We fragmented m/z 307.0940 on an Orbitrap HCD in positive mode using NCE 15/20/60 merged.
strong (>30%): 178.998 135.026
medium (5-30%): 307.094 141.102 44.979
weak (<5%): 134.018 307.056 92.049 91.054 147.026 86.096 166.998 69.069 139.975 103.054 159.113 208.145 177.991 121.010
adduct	[M+H]+
formula	C15H18N2OS2
smiles	O=C(NCc1cc(-c2ccsc2)cs1)NC1CCCC1
